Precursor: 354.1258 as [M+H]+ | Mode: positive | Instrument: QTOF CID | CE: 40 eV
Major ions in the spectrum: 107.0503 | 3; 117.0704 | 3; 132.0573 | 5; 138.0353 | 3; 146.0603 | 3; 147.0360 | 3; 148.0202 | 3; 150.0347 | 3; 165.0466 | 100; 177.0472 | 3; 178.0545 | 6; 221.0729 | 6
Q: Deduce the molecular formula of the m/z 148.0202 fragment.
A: C8H3FNO+
Q: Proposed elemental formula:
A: C19H16FN3O3
Q: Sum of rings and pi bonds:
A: 13
Q: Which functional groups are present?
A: alcohol, nitrile, benzene ring, pyrimidine, aryl fluoride
Q: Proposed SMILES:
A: O(CC(O)Cn1cnc2cc(F)ccc2c1=O)c1ccc(CC#N)cc1
Q: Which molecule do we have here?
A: 2-{4-[3-(7-fluoro-4-oxo-3,4-dihydroquinazolin-3-yl)-2-hydroxypropoxy]phenyl}acetonitrile
